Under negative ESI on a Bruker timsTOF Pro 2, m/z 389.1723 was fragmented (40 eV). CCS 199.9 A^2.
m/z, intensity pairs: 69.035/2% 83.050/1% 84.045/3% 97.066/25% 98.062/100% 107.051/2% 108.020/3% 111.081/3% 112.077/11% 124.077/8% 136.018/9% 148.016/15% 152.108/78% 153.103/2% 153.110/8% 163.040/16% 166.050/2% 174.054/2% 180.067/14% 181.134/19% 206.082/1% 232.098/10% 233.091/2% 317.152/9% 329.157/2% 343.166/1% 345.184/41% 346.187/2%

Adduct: [M-H]-
Formula: C20H26N2O6
Smiles: COc1ccc(C(=O)N2CCC(NC(=O)C3(C(=O)O)CCC3)CC2)c(OC)c1
Name: 1-{[1-(2,4-dimethoxybenzoyl)piperidin-4-yl]carbamoyl}cyclobutane-1-carboxylic acid
